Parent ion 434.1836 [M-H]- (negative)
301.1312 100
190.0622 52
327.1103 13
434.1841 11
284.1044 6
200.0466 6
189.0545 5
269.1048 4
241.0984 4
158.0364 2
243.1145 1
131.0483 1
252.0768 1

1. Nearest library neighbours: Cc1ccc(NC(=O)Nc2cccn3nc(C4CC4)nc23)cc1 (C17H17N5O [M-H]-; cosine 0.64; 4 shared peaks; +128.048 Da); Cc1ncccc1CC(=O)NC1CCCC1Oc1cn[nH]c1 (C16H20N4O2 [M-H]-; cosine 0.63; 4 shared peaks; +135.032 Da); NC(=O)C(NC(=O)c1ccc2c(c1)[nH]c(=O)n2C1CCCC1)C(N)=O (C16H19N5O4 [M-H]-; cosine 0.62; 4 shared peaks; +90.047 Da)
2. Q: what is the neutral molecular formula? C23H25N5O4
3. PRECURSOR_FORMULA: C23H24N5O4-
4. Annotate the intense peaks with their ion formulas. 327.1103 C16H15N4O4-, 301.1312 C15H17N4O3-, 284.1044 C15H14N3O3-, 200.0466 C10H6N3O2-, 190.0622 C9H8N3O2-
5. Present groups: ester; amide; methoxy; urea; benzene ring; pyrazole
6. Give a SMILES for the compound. COC(=O)c1n[nH]c2ccc(NC(=O)C3(NC(=O)NCc4ccccc4)CCCC3)cc12
7. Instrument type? Bruker timsTOF Pro 2
8. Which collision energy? 40 eV
9. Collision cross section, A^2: 212.0
